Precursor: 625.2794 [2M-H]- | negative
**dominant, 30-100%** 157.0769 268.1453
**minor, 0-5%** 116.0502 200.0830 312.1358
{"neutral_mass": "313.1426", "formula": "C17H19N3O3", "precursor_ion": "C34H37N6O6-", "fragments": "268.1453 C16H18N3O-; 200.0830 C11H10N3O-; 157.0769 C10H9N2-", "smiles": "Cc1ccn(-c2ccc(C(=O)N3CCCC3CC(=O)O)cc2)n1", "instrument": "Bruker timsTOF Pro 2", "collision_energy": "60 eV", "ccs": "242.9"}
